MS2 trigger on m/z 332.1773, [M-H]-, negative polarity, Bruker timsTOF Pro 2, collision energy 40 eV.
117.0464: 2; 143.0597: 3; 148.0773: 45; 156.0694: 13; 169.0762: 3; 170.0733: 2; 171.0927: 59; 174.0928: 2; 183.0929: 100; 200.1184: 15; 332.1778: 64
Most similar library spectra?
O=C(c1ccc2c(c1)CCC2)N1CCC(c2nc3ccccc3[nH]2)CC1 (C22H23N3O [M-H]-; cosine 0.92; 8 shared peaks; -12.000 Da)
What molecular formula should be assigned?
C21H23N3O
Canonical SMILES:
Cc1ccc(C(=O)N2CCC(c3nc4ccccc4[nH]3)CC2)c(C)c1
What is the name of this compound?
2-[1-(2,4-dimethylbenzoyl)piperidin-4-yl]-1H-1,3-benzodiazole
